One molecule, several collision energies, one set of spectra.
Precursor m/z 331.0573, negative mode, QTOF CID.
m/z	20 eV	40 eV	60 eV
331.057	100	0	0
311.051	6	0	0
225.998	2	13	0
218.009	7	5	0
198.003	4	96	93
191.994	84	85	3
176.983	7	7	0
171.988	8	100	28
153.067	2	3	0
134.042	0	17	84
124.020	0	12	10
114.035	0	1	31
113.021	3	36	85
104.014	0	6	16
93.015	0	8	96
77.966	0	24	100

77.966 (NO2S-) becomes the base peak at high energy, while 331.057 (C13H13F2N2O4S-) holds that role at low energy.
So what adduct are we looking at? [M-H]-. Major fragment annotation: 225.998 C9H5FNO3S-, 198.003 C8H5FNO2S-, 191.994 C6H4F2NO2S-, 171.988 C6H3FNO2S-, 113.021 C6H3F2-, 104.014 C6H2NO-, 93.015 C6H2F-, 77.966 NO2S-. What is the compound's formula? C13H14F2N2O4S. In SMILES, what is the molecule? CC(C)N1C(=O)CC(NS(=O)(=O)c2ccc(F)cc2F)C1=O. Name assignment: N-[2,5-dioxo-1-(propan-2-yl)pyrrolidin-3-yl]-2,4-difluorobenzene-1-sulfonamide.
